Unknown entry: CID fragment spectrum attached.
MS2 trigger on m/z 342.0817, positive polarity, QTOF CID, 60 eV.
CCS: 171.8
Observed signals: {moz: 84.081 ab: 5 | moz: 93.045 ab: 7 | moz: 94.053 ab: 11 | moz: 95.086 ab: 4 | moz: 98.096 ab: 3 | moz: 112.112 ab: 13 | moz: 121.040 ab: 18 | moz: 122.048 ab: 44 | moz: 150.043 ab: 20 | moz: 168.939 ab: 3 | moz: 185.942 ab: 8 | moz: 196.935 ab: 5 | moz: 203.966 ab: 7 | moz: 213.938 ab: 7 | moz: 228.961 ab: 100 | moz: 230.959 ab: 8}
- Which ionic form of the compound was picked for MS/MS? [M+H]+
- Anyone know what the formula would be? C14H20BrN3O2
- What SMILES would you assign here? Cn1cc(Br)c(NC(=O)N2CCCCCCC2)cc1=O
